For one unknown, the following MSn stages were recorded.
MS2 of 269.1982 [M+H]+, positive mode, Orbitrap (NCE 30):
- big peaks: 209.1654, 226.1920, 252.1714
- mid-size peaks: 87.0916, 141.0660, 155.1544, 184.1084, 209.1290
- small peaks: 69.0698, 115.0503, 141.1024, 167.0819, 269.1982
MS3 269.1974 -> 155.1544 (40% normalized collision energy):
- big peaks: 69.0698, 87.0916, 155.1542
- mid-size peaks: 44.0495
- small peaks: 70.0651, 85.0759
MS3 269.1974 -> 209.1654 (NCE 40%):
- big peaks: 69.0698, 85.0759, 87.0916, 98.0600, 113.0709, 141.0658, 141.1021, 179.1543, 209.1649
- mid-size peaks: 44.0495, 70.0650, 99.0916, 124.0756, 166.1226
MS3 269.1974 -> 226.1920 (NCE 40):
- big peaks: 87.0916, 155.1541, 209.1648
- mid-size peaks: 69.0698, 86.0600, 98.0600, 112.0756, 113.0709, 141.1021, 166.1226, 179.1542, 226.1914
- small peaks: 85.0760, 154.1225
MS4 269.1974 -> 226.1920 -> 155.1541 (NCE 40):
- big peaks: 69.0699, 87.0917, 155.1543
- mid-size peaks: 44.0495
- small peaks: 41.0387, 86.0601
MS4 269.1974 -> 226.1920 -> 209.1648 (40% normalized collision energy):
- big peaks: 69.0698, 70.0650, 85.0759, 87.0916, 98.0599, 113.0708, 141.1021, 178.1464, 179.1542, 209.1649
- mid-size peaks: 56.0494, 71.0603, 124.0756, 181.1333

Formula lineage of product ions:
C13H25N4O2+ -(C4H6N2O2)-> C9H19N2+
C13H25N4O2+ -(CH4N2O)-> C12H21N2O+
C13H25N4O2+ -(CHNO)-> C12H24N3O+ -(C3H5NO)-> C9H19N2+
C13H25N4O2+ -(CHNO)-> C12H24N3O+ -(H3N)-> C12H21N2O+
Determine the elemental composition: C13H24N4O2. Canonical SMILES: NC(=O)NCCC(=O)N1CCN(C2CCCC2)CC1.
